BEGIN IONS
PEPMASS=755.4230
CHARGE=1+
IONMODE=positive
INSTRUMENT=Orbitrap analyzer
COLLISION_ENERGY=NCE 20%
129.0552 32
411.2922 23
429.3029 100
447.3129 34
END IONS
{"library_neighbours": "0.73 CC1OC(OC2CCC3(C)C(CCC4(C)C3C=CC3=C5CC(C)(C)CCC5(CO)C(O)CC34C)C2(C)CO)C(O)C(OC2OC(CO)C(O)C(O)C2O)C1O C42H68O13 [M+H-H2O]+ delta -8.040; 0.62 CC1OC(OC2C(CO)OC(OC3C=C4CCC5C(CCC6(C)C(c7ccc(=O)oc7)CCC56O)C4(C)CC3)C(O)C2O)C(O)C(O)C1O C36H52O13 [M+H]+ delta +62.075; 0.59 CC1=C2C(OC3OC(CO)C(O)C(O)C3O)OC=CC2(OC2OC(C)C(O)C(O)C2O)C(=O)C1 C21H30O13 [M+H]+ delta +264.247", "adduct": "[M+H]+", "formula": "C39H62O14", "fragments": "447.3129 C27H43O5+, 429.3029 C27H41O4+, 129.0552 C6H9O3+", "name": "25(R)-3", "smiles": "CC1CCC2(OC1)OC1CC3C4CC(=O)C5CC(OC6OC(CO)C(O)C(O)C6OC6OC(C)C(O)C(O)C6O)CCC5(C)C4CCC3(C)C1(O)C2C"}
